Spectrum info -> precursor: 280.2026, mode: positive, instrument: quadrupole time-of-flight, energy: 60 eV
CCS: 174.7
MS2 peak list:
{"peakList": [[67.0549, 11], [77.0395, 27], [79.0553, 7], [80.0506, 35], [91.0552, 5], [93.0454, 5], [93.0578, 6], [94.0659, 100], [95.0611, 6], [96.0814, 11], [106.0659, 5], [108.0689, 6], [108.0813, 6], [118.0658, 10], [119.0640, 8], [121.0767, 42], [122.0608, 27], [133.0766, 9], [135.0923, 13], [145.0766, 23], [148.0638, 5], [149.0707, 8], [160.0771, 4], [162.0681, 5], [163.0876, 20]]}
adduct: [M+H]+
neutral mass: 279.1947
fragments: 163.0876 C9H11N2O+; 145.0766 C9H9N2+; 121.0767 C7H9N2+; 94.0659 C6H8N+; 80.0506 C5H6N+
formula: C15H25N3O2
smiles: Cc1ncc(C(=O)NCC(C)(O)C(C)C)c(C(C)C)n1
